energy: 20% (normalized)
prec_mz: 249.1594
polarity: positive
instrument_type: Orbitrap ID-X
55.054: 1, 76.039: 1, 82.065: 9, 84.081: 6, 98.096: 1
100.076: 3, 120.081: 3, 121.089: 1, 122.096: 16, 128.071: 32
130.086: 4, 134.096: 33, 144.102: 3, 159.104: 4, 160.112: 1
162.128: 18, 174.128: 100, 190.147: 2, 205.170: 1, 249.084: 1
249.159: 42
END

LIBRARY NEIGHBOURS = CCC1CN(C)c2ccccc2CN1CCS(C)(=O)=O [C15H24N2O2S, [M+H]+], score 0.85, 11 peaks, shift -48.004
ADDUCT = [M+H]+
FORMULA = C14H20N2O2
NEUTRAL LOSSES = C2H5NO2 (glycine) to 174.128
SMILES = CCC1CN(C)c2ccccc2CN1CC(=O)O
